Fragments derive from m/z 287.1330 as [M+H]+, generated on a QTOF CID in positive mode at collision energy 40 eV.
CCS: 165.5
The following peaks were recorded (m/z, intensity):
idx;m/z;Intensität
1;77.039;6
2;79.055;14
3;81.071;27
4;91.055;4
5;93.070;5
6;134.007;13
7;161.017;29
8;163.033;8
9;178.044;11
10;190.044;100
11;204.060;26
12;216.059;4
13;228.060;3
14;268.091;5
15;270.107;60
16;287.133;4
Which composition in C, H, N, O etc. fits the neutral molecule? C15H18N4S
Functional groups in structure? primary amine, aniline nitrogen, pyrrolidine, thiophene
Inferred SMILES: NC1CCC2CN(c3cncc(-c4cccs4)n3)CC12
Q: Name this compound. 2-[6-(thiophen-2-yl)pyrazin-2-yl]-octahydrocyclopenta[c]pyrrol-4-amine
